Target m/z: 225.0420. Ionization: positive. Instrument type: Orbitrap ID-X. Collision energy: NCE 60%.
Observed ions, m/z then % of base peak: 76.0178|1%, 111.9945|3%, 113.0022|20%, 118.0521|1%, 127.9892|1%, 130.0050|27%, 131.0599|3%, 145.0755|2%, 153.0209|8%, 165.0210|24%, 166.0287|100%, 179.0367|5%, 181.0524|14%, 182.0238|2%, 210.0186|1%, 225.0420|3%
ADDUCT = [M+H]+
FRAGMENTS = 181.0524 C9H10ClN2+; 179.0367 C9H8ClN2+; 166.0287 C8H7ClN2+; 165.0210 C8H6ClN2+; 153.0209 C7H6ClN2+
NEUTRAL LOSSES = CO2 (carbon dioxide) to 181.0524; CH2O2 (formic acid (or H2O + CO)) to 179.0367
FORMULA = C10H9ClN2O2
GROUPS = carboxylic acid, pyridine, imidazole, aryl chloride
SMILES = c1(C(=O)O)c(CC)nc2ccc(Cl)cn12
